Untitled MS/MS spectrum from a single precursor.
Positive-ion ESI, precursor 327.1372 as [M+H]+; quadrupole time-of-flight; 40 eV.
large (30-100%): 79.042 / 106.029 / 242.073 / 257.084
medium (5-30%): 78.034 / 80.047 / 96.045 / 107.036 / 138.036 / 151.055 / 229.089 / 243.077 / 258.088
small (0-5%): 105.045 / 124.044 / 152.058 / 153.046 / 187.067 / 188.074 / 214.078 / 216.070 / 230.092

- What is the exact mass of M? 326.1291
- Fragment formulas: 138.036 C7H5FNO+, 106.029 C6H4NO+, 78.034 C5H4N+
- Single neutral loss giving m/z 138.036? C9H11N5
- Elemental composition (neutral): C16H15FN6O
- Structure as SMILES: CC(C)n1nnnc1-c1ccc(NC(=O)c2ccncc2)cc1F
